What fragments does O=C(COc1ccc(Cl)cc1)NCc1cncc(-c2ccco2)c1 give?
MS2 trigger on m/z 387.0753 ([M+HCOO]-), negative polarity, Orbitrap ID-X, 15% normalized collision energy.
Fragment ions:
strong (30-100%): [341.0697 [C18H14ClN2O3-]]
medium (5-30%): [44.9976; 283.0640]
weak (0-5%): [59.0132 [C2H3O2-]; 214.0504 [C12H8NO3-]; 126.9952 [C6H4ClO-]]
